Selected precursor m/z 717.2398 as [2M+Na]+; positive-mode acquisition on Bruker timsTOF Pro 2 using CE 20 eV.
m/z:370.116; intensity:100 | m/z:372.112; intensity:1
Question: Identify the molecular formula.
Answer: C15H17F4N3O2
